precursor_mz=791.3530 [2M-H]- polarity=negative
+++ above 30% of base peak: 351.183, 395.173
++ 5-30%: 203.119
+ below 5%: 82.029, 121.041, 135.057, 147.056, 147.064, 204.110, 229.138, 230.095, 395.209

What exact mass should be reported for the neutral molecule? 396.1798
Which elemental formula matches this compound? C21H24N4O4
Annotated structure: c1cc(C(=O)O)ncc1C(=O)N1CCN(CC(=O)Nc2ccccc2CC)CC1
Which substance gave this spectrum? 5-(4-{[(2-ethylphenyl)carbamoyl]methyl}piperazine-1-carbonyl)pyridine-2-carboxylic acid
Instrument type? Bruker timsTOF Pro 2
Energy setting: 20/40/60 eV combined
